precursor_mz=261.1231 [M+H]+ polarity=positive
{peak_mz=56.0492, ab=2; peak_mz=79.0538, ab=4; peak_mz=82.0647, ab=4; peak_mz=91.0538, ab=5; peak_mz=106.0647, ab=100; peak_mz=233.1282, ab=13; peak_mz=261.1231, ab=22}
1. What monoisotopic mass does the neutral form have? 260.1161
2. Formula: C14H16N2O3
3. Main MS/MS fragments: 233.1282 C13H17N2O2+, 106.0647 C7H8N+, 91.0538 C7H7+, 82.0647 C5H8N+, 79.0538 C6H7+
4. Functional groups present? lactone, lactam, tertiary amine, benzene ring
5. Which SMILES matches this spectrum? O=C1CN(CC2CCC(=O)O2)Cc2ccccc2N1
6. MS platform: Orbitrap ID-X
7. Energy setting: merged NCE 15/20/60
